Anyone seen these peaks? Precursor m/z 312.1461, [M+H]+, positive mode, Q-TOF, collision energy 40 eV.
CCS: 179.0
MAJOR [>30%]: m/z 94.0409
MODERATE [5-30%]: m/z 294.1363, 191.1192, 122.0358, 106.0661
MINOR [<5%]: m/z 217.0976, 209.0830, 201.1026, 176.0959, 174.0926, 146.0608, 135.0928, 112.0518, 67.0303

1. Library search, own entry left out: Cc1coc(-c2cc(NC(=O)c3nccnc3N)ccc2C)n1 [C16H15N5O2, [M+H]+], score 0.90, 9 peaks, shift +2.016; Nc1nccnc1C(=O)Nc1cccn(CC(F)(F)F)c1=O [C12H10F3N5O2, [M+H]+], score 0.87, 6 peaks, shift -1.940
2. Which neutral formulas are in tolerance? C11H20F3N5S (-1.1 ppm), C16H17N5O2 (+1.9 ppm), C10H19F2N5O4 (-5.4 ppm), C13H21N5O2S (-8.9 ppm); 29 CHNOPSFCl formulas within 10 ppm
3. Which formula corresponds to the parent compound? C16H17N5O2
4. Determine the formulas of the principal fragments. 294.1363 C16H16N5O+, 191.1192 C11H15N2O+, 94.0409 C4H4N3+
5. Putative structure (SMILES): N(C(=O)c1nccnc1N)c1ccc(N2CCCC2=O)c(C)c1
